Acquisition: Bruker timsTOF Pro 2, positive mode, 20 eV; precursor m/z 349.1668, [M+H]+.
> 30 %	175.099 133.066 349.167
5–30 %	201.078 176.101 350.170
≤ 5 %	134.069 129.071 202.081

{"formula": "C20H20N4O2", "fragments": "201.078 C10H9N4O+; 175.099 C9H11N4+; 133.066 C9H9O+", "smiles": "Cc1cc(NC(=O)CC2OCCc3ccccc32)n(-c2ccccn2)n1"}
